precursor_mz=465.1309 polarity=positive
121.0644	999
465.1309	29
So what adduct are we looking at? [M+H]+. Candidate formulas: C18H22F2N2O10 (-1.4 ppm), C11H21F4N10O2PS (-1.5 ppm), C24H26ClFO4S (+2.6 ppm), C24H21ClN4O4 (-3.3 ppm), C17H35Cl2N2O2PS2 (-4.0 ppm); 184 CHNOPSFCl formulas within 5 ppm. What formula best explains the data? C24H21ClN4O4. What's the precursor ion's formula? C24H22ClN4O4+. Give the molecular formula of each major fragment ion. 121.0644 C8H9O+. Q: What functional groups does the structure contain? amide; methoxy; benzene ring; pyridine; pyrimidine; aryl chloride. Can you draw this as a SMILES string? COc1ccc(Cn2c(=O)c3ncccc3n(CC(=O)NCc3ccccc3Cl)c2=O)cc1. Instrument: Orbitrap ID-X. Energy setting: NCE 20%.
